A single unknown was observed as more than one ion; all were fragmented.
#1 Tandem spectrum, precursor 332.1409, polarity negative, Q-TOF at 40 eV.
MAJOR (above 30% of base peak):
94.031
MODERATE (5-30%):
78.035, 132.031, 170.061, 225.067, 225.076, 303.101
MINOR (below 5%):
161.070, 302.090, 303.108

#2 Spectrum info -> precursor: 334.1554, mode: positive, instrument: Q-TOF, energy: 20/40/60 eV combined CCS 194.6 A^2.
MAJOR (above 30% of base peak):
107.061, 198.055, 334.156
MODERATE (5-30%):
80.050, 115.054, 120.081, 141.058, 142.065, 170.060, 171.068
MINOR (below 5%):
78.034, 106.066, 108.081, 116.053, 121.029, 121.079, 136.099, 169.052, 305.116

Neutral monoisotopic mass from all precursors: 333.1482 from 332.1409 as [M-H]-; 333.1481 from 334.1554 as [M+H]+.
1. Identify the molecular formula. C20H19N3O2
2. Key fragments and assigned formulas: from the [M-H]- precursor, 225.076 C14H11NO2-; 170.061 C11H8NO-; 132.031 C7H4N2O-; 94.031 C5H4NO-; 78.035 C5H4N-
3. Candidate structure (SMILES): CCC(NC(=O)c1ccc(Oc2cccnc2)cc1)c1ccncc1
